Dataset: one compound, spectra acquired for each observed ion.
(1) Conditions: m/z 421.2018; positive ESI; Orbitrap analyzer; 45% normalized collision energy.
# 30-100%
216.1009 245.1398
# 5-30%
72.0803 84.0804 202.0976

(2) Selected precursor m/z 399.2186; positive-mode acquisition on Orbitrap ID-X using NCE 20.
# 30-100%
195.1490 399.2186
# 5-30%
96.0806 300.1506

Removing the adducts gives 398.2126 from 421.2018 as [M+Na]+, 398.2113 from 399.2186 as [M+H]+.
Question: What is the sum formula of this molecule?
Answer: C22H27FN4O2
Question: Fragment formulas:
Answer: from the [M+Na]+ precursor, 84.0804 C5H10N+; 72.0803 C4H10N+
Question: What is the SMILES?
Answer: CN(C(=O)c1cc2cccnc2cc1F)C1CCN(CC(=O)N2CCCC2)CC1
